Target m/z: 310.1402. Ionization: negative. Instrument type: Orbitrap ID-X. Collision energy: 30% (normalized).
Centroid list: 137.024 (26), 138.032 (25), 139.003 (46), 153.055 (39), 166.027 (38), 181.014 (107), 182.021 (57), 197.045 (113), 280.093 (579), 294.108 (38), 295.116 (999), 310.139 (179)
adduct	[M-H]-
formula	C14H21N3O5
smiles	c1(OC)cc(C(=O)OCCCCN=C(N)N)cc(OC)c1O
name	Leonurine
